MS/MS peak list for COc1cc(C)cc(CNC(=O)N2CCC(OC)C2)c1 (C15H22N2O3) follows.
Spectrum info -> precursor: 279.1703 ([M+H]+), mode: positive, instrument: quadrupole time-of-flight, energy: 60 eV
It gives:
-----
1) 135.081 | 67.6 C9H11O+
2) 120.058 | 10.3 C8H8O+
3) 119.050 | 4.3 C8H7O+
4) 105.071 | 34.0 C8H9+
5) 104.063 | 2.1 C8H8+
6) 103.055 | 41.8 C8H7+
7) 100.040 | 6.8 C4H6NO2+
8) 92.063 | 25.2 C7H8+
9) 91.055 | 100.0 C7H7+
10) 79.055 | 39.8 C6H7+
11) 77.040 | 53.8 C6H5+
12) 70.066 | 7.3 C4H8N+
-----
CCS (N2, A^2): 168.9
